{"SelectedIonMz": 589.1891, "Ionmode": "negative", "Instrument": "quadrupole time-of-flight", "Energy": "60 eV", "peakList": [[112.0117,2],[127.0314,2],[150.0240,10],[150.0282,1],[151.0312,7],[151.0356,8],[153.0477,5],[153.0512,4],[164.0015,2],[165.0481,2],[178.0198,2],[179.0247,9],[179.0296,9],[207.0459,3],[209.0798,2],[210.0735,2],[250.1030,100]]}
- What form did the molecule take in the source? [2M-H]-
- Monoisotopic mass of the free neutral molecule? 295.0991
- MolecularFormula: C13H17N3O3S
- Please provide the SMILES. Cc1nn(C)c2sc(C(=O)N(CC(=O)O)C(C)C)cc12
